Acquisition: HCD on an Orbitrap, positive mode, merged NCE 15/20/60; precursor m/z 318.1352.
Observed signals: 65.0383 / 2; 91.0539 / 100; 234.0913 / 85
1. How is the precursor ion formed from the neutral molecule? [M+H]+
2. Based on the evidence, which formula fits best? C18H15N5O
3. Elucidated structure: O=C(Nc1ncn[nH]1)c1cn(Cc2ccccc2)c2ccccc12
